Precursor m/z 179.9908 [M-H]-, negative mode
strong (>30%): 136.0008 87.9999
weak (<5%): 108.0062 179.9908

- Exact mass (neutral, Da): 180.9987
- Formula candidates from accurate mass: C8HF2NO2 (+3.0 ppm), C5H2F3NO3 (-3.3 ppm)
- Composition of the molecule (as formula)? C5H2F3NO3
- SMILES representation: O=C(O)c1ncoc1C(F)(F)F
- Which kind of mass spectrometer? Orbitrap ID-X
- CE: merged NCE 15/20/60
